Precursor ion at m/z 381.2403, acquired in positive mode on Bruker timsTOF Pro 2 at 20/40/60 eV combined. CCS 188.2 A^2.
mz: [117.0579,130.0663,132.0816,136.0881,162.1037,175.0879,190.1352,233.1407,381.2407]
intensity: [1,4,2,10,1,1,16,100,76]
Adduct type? [M+H]+. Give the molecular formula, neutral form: C21H28N6O. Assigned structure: c1c(C)nc(C)nc1N1CCC(NC(=O)N2CCCC2c2ccncc2)CC1.
